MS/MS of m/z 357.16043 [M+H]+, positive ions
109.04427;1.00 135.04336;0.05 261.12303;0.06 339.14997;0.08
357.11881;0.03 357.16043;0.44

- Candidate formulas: C12H25FN4O5S (+0.5 ppm), C20H21FN2O3 (-1.3 ppm), C13H21FN8OS (-3.2 ppm), C13H27ClFN4O2P (-3.6 ppm), C18H21ClN6 (+4.3 ppm); 36 CHNOPSFCl formulas within 5 ppm
- What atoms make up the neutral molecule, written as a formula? C20H21FN2O3
- Assign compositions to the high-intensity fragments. 339.14997 C20H20FN2O2+, 261.12303 C14H17N2O3+, 135.04336 C8H7O2+, 109.04427 C7H6F+
- What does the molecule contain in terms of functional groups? amide; lactam; benzene ring; aryl fluoride
- SMILES: O=C(COc1ccccc1)NCC1CC(=O)N(Cc2ccc(F)cc2)C1
- Which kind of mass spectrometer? Orbitrap ID-X
- Which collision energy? 20% (normalized)
